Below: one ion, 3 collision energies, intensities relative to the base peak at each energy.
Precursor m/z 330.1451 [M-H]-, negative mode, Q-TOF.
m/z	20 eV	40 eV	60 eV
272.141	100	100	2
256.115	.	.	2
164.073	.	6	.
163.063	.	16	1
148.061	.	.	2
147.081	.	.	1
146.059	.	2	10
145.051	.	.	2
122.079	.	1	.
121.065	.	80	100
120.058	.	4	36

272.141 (C15H18N3O2-) dominates at low energy and 121.065 (C8H9O-) at high energy.
Q: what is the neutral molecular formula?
C17H21N3O4
Tentative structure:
Cc1cc(C(=O)NC(C)c2cnn(C)c2)cc(C)c1OCC(=O)O
